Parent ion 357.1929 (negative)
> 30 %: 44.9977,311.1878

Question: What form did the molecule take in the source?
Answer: [M+HCOO]-
Question: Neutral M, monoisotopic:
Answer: 312.1950
Question: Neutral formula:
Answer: C18H24N4O
Question: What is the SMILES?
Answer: C1CC(C(=O)NC(CC(C)C)c2ccccc2)Cc2ncnn21
Question: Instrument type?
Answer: Orbitrap ID-X
Question: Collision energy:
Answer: 20% (normalized)
